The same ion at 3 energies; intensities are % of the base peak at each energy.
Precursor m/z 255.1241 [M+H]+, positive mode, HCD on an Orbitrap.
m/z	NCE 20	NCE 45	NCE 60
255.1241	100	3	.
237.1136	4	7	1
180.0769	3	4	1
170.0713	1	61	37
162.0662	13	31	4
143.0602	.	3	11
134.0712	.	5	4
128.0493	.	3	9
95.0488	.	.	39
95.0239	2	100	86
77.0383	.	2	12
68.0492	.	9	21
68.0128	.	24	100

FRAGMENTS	170.0713 C10H8N3+, 162.0662 C8H8N3O+, 77.0383 C6H5+
FORMULA	C14H14N4O
SMILES	C1CC1c1ncc(C(=O)Nc2ccccc2)c(N)n1
